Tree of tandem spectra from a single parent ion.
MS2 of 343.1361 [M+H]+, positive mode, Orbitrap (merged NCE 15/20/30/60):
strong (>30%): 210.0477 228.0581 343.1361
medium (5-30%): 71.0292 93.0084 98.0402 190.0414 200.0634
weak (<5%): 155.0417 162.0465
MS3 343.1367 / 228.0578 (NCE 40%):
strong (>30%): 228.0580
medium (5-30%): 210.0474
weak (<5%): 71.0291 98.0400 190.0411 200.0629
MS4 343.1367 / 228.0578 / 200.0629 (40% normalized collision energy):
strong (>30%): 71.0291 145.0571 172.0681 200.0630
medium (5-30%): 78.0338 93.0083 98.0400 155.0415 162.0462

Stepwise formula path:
C18H17F2N4O+, minus C6H10FN gives C12H7FN3O+, minus CO gives C11H7FN3+
- Elemental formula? C18H16F2N4O
- Candidate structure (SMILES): Cc1cc(C(F)F)n2ncc(C(=O)N3CCc4ccccc4C3)c2n1
